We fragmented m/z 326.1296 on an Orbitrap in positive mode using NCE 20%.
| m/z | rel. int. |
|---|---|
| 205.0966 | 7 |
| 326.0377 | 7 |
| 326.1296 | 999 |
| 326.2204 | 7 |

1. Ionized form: [M+H]+
2. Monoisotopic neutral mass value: 325.1227
3. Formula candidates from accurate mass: C18H16FN3O2 (-1.0 ppm), C12H21ClF5NO (-2.6 ppm), C13H19N5O3S (+4.5 ppm), C15H17F2N3O3 (-4.5 ppm); 24 CHNOPSFCl formulas within 5 ppm
4. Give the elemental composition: C18H16FN3O2
